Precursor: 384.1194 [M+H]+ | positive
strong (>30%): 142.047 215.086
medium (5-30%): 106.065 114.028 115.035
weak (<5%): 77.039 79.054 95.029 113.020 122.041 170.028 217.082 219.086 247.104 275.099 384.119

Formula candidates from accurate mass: C18H23FNO3PS (+0.2 ppm), C17H19F2N3O3S (+1.6 ppm), C13H23F5NO2PS (+3.6 ppm), C16H27Cl2NO3S (+8.5 ppm), C22H19F2NOS (-8.9 ppm); 134 CHNOPSFCl formulas within 10 ppm
Elemental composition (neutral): C17H19F2N3O3S
Write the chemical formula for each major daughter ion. 142.047 C7H6F2N+, 115.035 C6H5F2+, 106.065 C7H8N+
Substructures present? amide, aniline nitrogen, sulfonamide, benzene ring, aryl fluoride
Any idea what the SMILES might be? c1c(F)cc(NCC(=O)Nc2ccc(C)c(S(=O)(=O)N(C)C)c2)cc1F
Instrument: Bruker timsTOF Pro 2
Energy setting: stepped 20/40/60 eV
CCS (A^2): 187.3
